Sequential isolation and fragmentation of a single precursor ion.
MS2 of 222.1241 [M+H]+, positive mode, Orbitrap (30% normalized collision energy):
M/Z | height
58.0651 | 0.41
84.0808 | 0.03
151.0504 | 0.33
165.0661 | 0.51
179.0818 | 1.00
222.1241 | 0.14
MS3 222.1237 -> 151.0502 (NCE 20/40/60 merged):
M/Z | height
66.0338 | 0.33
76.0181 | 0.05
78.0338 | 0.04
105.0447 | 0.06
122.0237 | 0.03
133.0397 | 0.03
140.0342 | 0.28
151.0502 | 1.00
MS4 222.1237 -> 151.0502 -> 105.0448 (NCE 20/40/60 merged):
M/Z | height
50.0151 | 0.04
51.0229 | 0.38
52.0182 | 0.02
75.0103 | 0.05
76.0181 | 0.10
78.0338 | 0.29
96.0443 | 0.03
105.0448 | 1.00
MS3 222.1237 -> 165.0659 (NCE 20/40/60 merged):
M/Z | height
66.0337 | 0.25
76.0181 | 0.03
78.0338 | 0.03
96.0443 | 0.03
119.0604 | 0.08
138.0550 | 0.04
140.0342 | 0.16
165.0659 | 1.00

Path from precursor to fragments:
C11H16N3O2+ -(C4H9N)-> C7H7N2O2+ -(CH2O2)-> C6H5N2+
C11H16N3O2+ -(C3H7N)-> C8H9N2O2+
FORMULA: C11H15N3O2
SMILES: O=C(O)c1ccnc(N2CCCNCC2)c1
